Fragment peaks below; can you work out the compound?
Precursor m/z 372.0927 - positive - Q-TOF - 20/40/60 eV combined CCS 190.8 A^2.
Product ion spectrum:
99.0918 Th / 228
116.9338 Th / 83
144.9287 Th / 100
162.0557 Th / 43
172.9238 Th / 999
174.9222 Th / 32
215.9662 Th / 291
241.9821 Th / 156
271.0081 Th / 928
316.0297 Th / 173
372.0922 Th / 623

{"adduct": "[M+H]+", "formula": "C15H22BrN3O3", "smiles": "CC(C)(C)NC(=O)CN1CCN(C(=O)c2coc(Br)c2)CC1"}
